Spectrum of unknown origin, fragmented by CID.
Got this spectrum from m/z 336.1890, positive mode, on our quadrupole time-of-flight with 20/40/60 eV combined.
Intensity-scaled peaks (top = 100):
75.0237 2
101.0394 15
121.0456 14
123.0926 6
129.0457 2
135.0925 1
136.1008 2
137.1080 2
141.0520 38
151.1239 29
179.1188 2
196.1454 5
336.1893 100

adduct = [M+H]+
formula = C18H23F2N3O
smiles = CCc1nn(C)c(CC)c1CC(=O)NC(C)c1ccc(F)cc1F
